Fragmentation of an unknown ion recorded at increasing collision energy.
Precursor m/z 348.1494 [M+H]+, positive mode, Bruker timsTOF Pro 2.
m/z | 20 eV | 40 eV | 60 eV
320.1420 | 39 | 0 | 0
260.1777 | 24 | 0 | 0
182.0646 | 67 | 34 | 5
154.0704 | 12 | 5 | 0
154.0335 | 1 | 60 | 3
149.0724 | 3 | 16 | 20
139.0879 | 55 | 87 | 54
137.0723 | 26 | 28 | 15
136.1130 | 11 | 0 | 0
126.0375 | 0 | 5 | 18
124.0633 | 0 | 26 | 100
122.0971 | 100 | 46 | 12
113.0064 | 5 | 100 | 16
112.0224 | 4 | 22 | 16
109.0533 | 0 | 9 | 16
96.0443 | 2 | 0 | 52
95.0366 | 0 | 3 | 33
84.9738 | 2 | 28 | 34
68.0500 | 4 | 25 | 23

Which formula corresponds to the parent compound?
C16H21N5O2S
Give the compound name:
3-{[1-(4-ethyl-1,2,3-thiadiazole-5-carbonyl)pyrrolidin-3-yl]oxy}-N,N-dimethylpyridin-2-amine
Best-matching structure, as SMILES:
CCc1nnsc1C(=O)N1CCC(Oc2cccnc2N(C)C)C1
